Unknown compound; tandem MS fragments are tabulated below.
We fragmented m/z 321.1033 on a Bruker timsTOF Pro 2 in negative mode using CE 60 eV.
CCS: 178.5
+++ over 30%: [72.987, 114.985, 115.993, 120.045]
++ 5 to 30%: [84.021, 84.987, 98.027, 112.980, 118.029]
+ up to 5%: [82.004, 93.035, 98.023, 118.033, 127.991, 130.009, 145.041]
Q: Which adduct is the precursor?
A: [M-H]-
Q: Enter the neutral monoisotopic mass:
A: 322.1100
Q: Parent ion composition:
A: C14H17N4O3S-
Q: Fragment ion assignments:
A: 120.045 C7H6NO-, 118.029 C7H4NO-, 115.993 C2H2N3OS-, 112.980 C3HN2OS-, 84.021 C2H2N3O-, 82.004 C2N3O-
Q: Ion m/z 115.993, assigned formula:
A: C2H2N3OS-
Q: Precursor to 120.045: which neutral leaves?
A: C7H11N3O2S
Q: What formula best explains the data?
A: C14H18N4O3S
Q: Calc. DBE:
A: 8
Q: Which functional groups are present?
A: amide, thioether, benzene ring
Q: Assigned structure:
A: CC(C)Oc1ccc(CNC(=O)CSc2n[nH]c(=O)[nH]2)cc1
